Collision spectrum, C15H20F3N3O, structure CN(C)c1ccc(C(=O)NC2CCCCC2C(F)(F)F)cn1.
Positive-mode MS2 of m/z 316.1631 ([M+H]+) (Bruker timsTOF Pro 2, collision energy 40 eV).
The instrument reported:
large, above 30% of base peak: 166.0980 [C8H12N3O+],316.1638 [C15H21F3N3O+]
medium, 5-30%: 121.0767,123.0556 [C6H7N2O+],123.0921 [C7H11N2+],135.0558 [C7H7N2O+],149.0719 [C8H9N2O+],151.0746 [C7H10F3+],151.0872 [C8H11N2O+]
small, below 5%: 122.0476 [C6H6N2O+],148.0873 [C8H10N3+],164.0823 [C8H10N3O+],294.1412,296.1566 [C15H20F2N3O+],314.1483
